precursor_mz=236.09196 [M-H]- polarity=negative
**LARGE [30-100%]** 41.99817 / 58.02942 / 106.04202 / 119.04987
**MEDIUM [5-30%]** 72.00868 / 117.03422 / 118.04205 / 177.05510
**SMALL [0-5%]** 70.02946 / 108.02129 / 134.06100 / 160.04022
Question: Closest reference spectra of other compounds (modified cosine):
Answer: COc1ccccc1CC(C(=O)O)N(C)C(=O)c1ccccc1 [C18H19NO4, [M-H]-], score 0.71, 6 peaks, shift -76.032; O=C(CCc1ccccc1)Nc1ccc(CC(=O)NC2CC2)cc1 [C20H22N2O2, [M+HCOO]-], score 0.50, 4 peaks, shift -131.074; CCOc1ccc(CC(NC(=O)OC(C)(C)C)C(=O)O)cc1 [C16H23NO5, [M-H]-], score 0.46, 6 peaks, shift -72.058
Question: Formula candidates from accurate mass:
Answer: C7H16ClN5O2 (-0.1 ppm), C6H16N5O3P (+0.7 ppm), C13H16FNS (+2.1 ppm), C10H17F2NOS (-2.8 ppm), C12H15NO4 (-3.7 ppm)
Question: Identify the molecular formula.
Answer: C12H15NO4
Question: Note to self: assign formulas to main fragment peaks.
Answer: 106.04202 C7H6O-; 58.02942 C2H4NO-; 41.99817 CNO-
Question: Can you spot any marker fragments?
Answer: 41.99817 = cyanate
Question: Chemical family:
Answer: Organic acids and derivatives > Carboxylic acids and derivatives > Amino acids, peptides, and analogues
Question: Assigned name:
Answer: 2-acetamido-3-(4-methoxyphenyl)propanoic Acid
Question: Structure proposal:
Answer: COc1ccc(CC(NC(C)=O)C(=O)O)cc1
Question: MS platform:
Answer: Orbitrap ID-X
Question: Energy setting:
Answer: NCE 60%
